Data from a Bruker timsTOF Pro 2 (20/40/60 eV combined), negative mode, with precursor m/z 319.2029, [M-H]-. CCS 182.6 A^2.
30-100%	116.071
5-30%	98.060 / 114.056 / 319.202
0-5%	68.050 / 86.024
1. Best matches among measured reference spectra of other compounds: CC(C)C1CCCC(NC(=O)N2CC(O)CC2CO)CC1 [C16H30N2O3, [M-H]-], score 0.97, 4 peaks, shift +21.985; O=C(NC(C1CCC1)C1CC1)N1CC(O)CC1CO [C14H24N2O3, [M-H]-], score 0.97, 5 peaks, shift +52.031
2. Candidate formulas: C18H28N2O3 (+0.6 ppm), C12H29N6O2P (+3.8 ppm), C11H25FN8O2 (+5.4 ppm), C18H28F4 (-7.9 ppm); 15 CHNOPSFCl formulas within 10 ppm
3. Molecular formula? C18H28N2O3
4. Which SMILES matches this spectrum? C(CNC(=O)N1CC(O)CC1CO)(Cc1ccccc1)C(C)C
